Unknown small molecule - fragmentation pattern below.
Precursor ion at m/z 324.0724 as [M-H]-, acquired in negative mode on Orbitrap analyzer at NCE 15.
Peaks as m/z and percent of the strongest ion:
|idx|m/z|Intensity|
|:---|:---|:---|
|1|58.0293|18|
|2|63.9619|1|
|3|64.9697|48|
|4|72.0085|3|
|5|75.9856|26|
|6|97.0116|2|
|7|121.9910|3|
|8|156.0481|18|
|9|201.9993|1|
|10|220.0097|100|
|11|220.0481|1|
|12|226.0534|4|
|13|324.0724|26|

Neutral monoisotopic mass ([M-H]-): 324.0724 + 1.0073 = 325.0797 Da
5 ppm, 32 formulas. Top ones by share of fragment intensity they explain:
C10H11F4N5O3 -0.4 ppm, 56%
C11H15F3N3O3P -2.0 ppm, 57%
C15H19NO3S2 -3.0 ppm, 99%
C13H13F2N5OS -3.7 ppm, 75%
The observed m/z 64.9697 matches HO2S-, which is contained in C15H19NO3S2 and absent from C13H13F2N5OS.
Final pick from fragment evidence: C15H19NO3S2, at -3.0 ppm, RDBE 7.
Fragment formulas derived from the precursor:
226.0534 C10H12NO3S-, loss of C5H6S
220.0097 C7H10NO3S2-, loss of C8H8
156.0481 C7H10NOS-, loss of C8H8O2S
121.9910 C2H4NO3S-, loss of C13H14S
75.9856 CH2NOS-, loss of C14H16O2S
64.9697 HO2S-, loss of C15H17NOS
58.0293 C2H4NO-, loss of C13H14O2S2
Fragment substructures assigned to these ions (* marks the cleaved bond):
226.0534 *C(O)CNS(=O)(=O)CCc1ccccc1
220.0097 *S(=O)(=O)NCC(O)c1sccc1C
156.0481 *NCC(O)c1sccc1C
121.9910 *C(O)CNS(*)(=O)=O
Verdict: Cc1ccsc1C(O)CNS(=O)(=O)CCc1ccccc1 (formula C15H19NO3S2).
